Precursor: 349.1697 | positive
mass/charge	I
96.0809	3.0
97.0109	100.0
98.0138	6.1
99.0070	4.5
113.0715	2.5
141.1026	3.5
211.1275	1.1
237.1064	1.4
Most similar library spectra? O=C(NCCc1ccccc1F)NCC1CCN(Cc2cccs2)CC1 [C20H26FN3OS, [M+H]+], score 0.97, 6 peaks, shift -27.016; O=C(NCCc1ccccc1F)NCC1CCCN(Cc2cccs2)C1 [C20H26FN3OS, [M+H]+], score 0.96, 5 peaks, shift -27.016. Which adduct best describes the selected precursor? [M+H]+. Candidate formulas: C17H24N4O2S (+1.2 ppm), C15H29N2O3PS (-3.5 ppm), C12H24F4N4OS (+5.0 ppm), C9H23ClF2N8O2 (+6.8 ppm); 57 CHNOPSFCl formulas within 10 ppm. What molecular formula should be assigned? C17H24N4O2S. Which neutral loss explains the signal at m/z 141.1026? C10H12N2OS. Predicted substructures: tertiary amine, urea, piperidine, thiophene. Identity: 3-[(5-methyl-1,2-oxazol-3-yl)methyl]-1-({1-[(thiophen-2-yl)methyl]piperidin-3-yl}methyl)urea. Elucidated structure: Cc1cc(CNC(=O)NCC2CCCN(Cc3cccs3)C2)no1. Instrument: Bruker timsTOF Pro 2. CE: 40 eV. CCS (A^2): 176.0.
